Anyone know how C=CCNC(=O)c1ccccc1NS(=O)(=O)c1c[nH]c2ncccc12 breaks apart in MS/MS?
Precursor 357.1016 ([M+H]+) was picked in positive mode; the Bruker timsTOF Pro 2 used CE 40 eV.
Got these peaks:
big peaks, 30-100%: m/z 236.0826, 181.0072 [C7H5N2O2S+], 133.0404 [C7H5N2O+], 120.0451 [C7H6NO+]
mid-size peaks, 5-30%: m/z 208.0870, 119.0609 [C7H7N2+], 117.0452 [C7H5N2+], 92.0499 [C6H6N+]
small peaks, 0-5%: m/z 239.0498 [C10H11N2O3S+], 235.0750
CCS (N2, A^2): 178.0
